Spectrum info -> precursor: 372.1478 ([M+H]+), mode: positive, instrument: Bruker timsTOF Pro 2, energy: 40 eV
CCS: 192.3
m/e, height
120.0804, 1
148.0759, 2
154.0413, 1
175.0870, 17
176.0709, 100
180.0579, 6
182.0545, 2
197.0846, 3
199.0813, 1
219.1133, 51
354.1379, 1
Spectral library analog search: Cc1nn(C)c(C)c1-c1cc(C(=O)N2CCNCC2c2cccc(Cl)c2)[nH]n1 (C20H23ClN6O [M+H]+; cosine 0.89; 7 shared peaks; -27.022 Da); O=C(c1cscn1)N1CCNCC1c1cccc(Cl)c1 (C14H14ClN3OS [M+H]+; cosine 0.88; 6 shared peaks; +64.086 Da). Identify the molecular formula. C20H22ClN3O2. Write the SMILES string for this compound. O=C(c1cc2c([nH]c1=O)CCCC2)N1CCNCC1c1cccc(Cl)c1. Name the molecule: 3-[2-(3-chlorophenyl)piperazine-1-carbonyl]-1,2,5,6,7,8-hexahydroquinolin-2-one.
